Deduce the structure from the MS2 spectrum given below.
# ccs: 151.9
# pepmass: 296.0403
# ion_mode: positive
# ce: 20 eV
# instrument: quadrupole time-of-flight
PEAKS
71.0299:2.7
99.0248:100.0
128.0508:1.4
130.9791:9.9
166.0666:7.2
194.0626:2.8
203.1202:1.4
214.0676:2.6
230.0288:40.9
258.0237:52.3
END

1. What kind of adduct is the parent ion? [M+H]+
2. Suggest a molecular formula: C10H11F2NO5S
3. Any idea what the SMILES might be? O=C(O)C1CN(S(=O)(=O)c2ccoc2)CCC1(F)F
